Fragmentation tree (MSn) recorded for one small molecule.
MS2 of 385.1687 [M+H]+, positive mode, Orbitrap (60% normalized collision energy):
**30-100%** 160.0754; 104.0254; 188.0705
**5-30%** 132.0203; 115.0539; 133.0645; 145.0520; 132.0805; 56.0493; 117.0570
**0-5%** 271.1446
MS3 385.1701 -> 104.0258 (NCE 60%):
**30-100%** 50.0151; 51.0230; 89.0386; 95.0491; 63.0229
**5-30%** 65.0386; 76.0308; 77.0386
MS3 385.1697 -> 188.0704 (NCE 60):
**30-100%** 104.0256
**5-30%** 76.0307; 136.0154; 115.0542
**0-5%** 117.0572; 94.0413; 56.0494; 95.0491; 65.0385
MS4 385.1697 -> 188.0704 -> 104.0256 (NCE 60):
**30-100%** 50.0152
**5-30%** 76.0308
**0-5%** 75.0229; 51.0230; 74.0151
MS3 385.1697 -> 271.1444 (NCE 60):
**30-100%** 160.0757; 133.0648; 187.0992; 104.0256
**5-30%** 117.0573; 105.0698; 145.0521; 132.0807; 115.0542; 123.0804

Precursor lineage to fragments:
C20H25N4O2S+ -(C13H21N4OS)-> C7H4O+
C20H25N4O2S+ -(C9H15N3S)-> C11H10NO2+ -(C4H6NO)-> C7H4O+
C20H25N4O2S+ -(C4H6N2S)-> C16H19N2O2+
Formula: C20H24N4O2S
Smiles: Cc1csc(N2CCN(C(=O)c3ccc(C(=O)NC4CC4)cc3)CC2C)n1
